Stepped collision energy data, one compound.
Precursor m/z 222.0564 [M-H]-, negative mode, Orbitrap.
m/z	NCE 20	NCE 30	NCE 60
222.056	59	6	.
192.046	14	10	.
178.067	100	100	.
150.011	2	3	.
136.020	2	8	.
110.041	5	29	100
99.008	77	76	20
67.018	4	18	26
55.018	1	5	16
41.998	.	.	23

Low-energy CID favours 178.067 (C10H9FNO-), whereas high-energy CID favours 110.041 (C6H5FN-).
Q: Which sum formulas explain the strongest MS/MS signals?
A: 192.046 C10H7FNO2-, 178.067 C10H9FNO-, 110.041 C6H5FN-, 99.008 C4H3O3-, 67.018 C4H3O-, 55.018 C3H3O-, 41.998 CNO-
Q: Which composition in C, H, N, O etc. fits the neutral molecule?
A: C11H10FNO3
Q: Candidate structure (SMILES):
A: O=C(O)C1CC(=O)N(c2ccc(F)cc2)C1
